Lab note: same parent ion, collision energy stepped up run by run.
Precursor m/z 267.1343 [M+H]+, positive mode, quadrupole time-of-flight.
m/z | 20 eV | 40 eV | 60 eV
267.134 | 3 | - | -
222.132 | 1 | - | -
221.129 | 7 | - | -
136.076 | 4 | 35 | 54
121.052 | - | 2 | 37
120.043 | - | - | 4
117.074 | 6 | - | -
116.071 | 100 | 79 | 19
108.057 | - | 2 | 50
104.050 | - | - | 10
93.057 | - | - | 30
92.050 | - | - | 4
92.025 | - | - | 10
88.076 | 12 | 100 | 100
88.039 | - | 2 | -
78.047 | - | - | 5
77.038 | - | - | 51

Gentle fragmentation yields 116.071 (C5H10NO2+) as the main ion, while stronger fragmentation makes 88.076 (C4H10NO+) the main ion.
Which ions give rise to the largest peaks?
136.076 C8H10NO+; 121.052 C7H7NO+; 116.071 C5H10NO2+; 108.057 C7H8O+; 104.050 C7H6N+; 92.025 C6H4O+; 88.076 C4H10NO+; 77.038 C6H5+
Candidate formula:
C13H18N2O4
Give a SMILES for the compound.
CCN(CC(=O)O)CC(=O)Nc1cccc(OC)c1
Compound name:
2-[ethyl({[(3-methoxyphenyl)carbamoyl]methyl})amino]acetic acid
